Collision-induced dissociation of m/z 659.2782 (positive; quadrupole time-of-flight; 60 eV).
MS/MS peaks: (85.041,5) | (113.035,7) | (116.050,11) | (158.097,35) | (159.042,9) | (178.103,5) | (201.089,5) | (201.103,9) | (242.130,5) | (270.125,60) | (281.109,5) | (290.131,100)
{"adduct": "[2M+H]+", "neutral_mass": "329.1351", "precursor_ion": "C30H37F6N6O4+", "formula": "C15H18F3N3O2", "smiles": "CC(C)(CNC(=O)C1CNC(=O)N1)c1cccc(C(F)(F)F)c1"}
